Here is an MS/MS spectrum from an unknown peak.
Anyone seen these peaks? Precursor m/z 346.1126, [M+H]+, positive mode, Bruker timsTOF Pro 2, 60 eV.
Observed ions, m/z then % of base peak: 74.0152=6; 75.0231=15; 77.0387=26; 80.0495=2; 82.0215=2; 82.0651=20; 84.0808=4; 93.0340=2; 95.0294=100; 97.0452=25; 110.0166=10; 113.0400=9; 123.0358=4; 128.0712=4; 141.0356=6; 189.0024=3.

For [M+H]+ the neutral molecule weighs 346.1126 - 1.0073 = 345.1053.
Formula: C15H20FNO5S, +2.0 ppm, RDBE 6 (one of 73 candidates at 10 ppm).
Can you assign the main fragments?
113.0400 C6H6FO+, loss of C9H15NO4S
110.0166 C6H3FO+, loss of C9H18NO4S
97.0452 C6H6F+, loss of C9H15NO5S
95.0294 C6H4F+, loss of C9H17NO5S
84.0808 C5H10N+, loss of C10H11FO5S; tetrahydropyridinium (piperidine type)
82.0651 C5H8N+, loss of C10H13FO5S
77.0387 C6H5+, loss of C9H16FNO5S; phenyl
75.0231 C6H3+, loss of C9H18FNO5S
74.0152 C6H2+, loss of C9H19FNO5S
Which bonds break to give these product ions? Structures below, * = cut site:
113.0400 *Oc1ccc(F)cc1*
110.0166 *Oc1ccc(F)cc1*
97.0452 *c1ccc(F)cc1*
95.0294 *c1ccc(F)cc1*
Record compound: ethyl 1-(5-fluoro-2-methoxybenzenesulfonyl)piperidine-4-carboxylate [C15H20FNO5S] CCOC(=O)C1CCN(S(=O)(=O)c2cc(F)ccc2OC)CC1
